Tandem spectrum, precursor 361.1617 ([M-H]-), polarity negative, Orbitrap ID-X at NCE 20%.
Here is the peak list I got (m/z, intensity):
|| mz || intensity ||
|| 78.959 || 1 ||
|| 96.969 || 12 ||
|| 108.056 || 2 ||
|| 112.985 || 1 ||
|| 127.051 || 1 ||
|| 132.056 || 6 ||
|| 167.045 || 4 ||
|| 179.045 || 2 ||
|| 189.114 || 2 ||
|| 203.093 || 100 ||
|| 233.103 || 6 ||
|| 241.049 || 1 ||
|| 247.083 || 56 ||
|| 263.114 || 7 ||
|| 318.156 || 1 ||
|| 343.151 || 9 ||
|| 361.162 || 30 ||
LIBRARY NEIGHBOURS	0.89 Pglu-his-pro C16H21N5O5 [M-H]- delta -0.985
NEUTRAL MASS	362.1703
CANDIDATE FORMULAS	C10H27ClN6O6 (+2.5 ppm), C14H21F3N6O2 (+3.2 ppm), C14H30ClF2N2O2P (-3.2 ppm), C16H22N6O4 (-3.5 ppm); 33 CHNOPSFCl formulas within 5 ppm
FORMULA	C16H22N6O4
FRAGMENTS	343.151 C16H19N6O3-; 263.114 C12H15N4O3-; 247.083 C11H11N4O3-; 233.103 C11H13N4O2-; 203.093 C10H11N4O-
RDBE	9
CLASS	Carboxylic acids and derivatives / Amino acids, peptides, and analogues
NP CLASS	Amino acids and Peptides / Small peptides / Tripeptides
NAME	protirelin
SMILES	C1CCN(C(=O)C(Cc2cnc[nH]2)NC(=O)C2CCC(=O)N2)C1C(N)=O
